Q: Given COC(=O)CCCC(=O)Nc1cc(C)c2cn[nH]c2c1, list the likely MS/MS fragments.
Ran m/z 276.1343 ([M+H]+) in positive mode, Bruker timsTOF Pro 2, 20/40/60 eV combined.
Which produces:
over 30%: 133.0640 148.0876 [C8H10N3+] 244.1089 [C13H14N3O2+]
5 to 30%: 77.0395 [C6H5+] 101.0603 [C5H9O2+] 104.0500 119.0609 [C7H7N2+] 121.0765 129.0550 [C6H9O3+] 131.0610 [C8H7N2+] 146.0717 [C8H8N3+] 216.1138 [C12H14N3O+] 276.1349 [C14H18N3O3+]
up to 5%: 94.0658 106.0529 149.0716 174.0664 [C9H8N3O+] 202.0982 [C11H12N3O+]
Ion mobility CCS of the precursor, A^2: 170.8
